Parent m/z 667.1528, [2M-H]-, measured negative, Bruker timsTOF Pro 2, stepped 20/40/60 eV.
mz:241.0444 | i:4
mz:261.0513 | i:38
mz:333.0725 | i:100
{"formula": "C13H16F2N2O4S", "groups": "carboxylic acid; tertiary amine; sulfonamide; benzene ring; piperazine; aryl fluoride", "smiles": "O=C(O)CCN1CCN(S(=O)(=O)c2cc(F)ccc2F)CC1"}
